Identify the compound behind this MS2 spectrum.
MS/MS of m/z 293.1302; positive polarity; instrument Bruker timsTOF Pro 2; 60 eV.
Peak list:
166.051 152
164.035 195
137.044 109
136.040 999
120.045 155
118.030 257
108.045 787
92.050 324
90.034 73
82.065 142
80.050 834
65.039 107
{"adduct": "[M+H]+", "formula": "C15H17FN2O3", "smiles": "Cc1ncc(C(=O)O)cc1C(=O)N1CC2CCC2(CF)C1", "name": "rac-5-[(1R,5R)-1-(fluoromethyl)-3-azabicyclo[3.2.0]heptane-3-carbonyl]-6-methylpyridine-3-carboxylic acid"}
